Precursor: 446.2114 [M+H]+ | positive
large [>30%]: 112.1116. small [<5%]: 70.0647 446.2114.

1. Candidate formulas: C18H34F3N3O2S2 (-0.7 ppm), C23H31N3O4S (+1.3 ppm), C21H33F2N3OS2 (+1.8 ppm); 71 CHNOPSFCl formulas within 5 ppm
2. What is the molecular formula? C23H31N3O4S
3. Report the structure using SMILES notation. COC(=O)c1sc2nc(C)c3c(c2c1NC(=O)CN1CCC(C)CC1)CC(C)(C)OC3
4. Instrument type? Orbitrap ID-X
5. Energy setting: NCE 30%
